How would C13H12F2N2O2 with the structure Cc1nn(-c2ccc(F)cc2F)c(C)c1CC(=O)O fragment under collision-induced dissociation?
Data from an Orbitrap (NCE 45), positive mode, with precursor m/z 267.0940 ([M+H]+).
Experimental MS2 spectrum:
133.045	39
154.046	64
160.056	26
166.046	39
180.062	177
221.088	999 [C12H11F2N2+]
267.094	112 [C13H13F2N2O2+]
